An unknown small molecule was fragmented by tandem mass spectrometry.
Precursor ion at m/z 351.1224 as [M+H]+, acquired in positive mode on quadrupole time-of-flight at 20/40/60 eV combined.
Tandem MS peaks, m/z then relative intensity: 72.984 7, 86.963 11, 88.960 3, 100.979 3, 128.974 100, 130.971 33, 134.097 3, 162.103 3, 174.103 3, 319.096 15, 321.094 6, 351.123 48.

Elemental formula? C16H19ClN4O3
Suggested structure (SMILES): COCc1n[nH]c(C2CN(C(=O)c3ccoc3Cl)CC2C2CC2)n1
